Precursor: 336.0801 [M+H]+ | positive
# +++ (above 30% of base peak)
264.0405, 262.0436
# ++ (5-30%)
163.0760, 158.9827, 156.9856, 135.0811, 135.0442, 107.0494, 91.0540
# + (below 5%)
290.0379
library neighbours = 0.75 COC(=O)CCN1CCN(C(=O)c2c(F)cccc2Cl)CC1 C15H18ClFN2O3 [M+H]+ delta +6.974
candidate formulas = C17H15ClFNO3 (+1.1 ppm), C11H18F4NO2PS (-1.1 ppm), C12H19Cl2N5S (-3.0 ppm), C15H14FN3O3S (-3.5 ppm); 89 CHNOPSFCl formulas within 10 ppm
formula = C17H15ClFNO3
fragments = 262.0436 C14H10ClFNO+; 156.9856 C7H3ClFO+; 135.0442 C8H7O2+; 107.0494 C7H7O+; 91.0540 C7H7+
smiles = CCOC(=O)C(NC(=O)c1cc(Cl)ccc1F)c1ccccc1
instrument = Bruker timsTOF Pro 2
collision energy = 20 eV
ccs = 173.3
